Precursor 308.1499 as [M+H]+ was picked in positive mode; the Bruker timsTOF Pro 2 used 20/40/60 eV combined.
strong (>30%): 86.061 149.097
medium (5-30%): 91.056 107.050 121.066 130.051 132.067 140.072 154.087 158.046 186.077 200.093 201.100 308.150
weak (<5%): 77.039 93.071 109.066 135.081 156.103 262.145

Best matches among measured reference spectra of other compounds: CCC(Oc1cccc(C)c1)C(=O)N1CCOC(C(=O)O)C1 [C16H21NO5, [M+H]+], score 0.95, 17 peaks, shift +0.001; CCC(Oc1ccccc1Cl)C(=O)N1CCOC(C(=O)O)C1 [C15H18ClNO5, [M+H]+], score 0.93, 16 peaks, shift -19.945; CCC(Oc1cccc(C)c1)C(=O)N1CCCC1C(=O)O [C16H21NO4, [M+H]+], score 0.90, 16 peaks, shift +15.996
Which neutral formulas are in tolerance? C16H21NO5 (+2.1 ppm), C14H26FNOS2 (-4.4 ppm), C16H22ClN3O (-8.2 ppm); 23 CHNOPSFCl formulas within 10 ppm
Formula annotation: C16H21NO5
Fragment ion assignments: 200.093 C9H14NO4+, 149.097 C10H13O+, 132.067 C5H10NO3+, 130.051 C5H8NO3+, 121.066 C8H9O+, 107.050 C7H7O+, 91.056 C7H7+, 86.061 C4H8NO+
Give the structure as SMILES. CCC(Oc1ccccc1C)C(=O)N1CCOC(C(=O)O)C1
